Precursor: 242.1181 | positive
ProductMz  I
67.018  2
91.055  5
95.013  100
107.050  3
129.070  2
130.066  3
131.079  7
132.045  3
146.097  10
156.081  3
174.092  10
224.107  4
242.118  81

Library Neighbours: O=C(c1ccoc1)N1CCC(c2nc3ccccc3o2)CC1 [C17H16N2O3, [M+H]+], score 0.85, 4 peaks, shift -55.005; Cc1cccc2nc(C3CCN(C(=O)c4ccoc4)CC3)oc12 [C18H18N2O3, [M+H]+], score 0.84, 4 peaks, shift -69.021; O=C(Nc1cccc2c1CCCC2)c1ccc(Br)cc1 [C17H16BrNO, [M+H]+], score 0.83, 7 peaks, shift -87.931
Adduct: [M+H]+
Candidate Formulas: C9H21Cl2N3 (-1.8 ppm), C15H15NO2 (+2.3 ppm), C10H16ClN5 (+5.8 ppm), C7H20ClN5S (-8.2 ppm); 13 CHNOPSFCl formulas within 10 ppm
Formula: C15H15NO2
Fragments: 224.107 C15H14NO+, 174.092 C11H12NO+, 146.097 C10H12N+, 95.013 C5H3O2+, 91.055 C7H7+
Smiles: O=C(Nc1cccc2c1CCCC2)c1ccoc1
Instrument: Bruker timsTOF Pro 2
Collision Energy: stepped 20/40/60 eV
Ccs: 154.4
